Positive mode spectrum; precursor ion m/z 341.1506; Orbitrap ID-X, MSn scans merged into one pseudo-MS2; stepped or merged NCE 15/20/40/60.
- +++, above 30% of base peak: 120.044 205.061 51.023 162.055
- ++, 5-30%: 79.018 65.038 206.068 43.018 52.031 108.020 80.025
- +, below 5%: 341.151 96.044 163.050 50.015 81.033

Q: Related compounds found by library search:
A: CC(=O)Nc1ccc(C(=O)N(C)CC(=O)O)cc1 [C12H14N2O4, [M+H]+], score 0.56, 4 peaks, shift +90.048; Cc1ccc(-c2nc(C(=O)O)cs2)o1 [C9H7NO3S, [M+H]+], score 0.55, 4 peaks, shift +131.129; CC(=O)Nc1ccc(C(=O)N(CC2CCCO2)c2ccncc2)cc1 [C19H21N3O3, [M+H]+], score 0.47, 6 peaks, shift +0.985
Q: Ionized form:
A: [M+H]+
Q: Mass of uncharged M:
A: 340.1423
Q: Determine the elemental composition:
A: C19H20N2O4
Q: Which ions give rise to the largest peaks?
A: 206.068 C10H10N2O3+, 205.061 C10H9N2O3+, 79.018 C5H3O+, 65.038 C5H5+, 51.023 C4H3+
Q: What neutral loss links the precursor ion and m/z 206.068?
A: C9H11O
Q: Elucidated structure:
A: CCCc1ccc(OCc2ccc(C(=O)Nc3cc(C)on3)o2)cc1
Q: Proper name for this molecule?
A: N-(5-methyl-3-isoxazolyl)-5-[(4-propylphenoxy)methyl]-2-furamide
